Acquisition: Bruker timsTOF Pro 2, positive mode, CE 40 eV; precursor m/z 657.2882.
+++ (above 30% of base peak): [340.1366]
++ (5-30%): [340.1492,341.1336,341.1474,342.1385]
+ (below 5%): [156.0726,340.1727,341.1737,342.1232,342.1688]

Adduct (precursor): [2M+Na]+. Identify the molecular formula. C15H19N5O3.
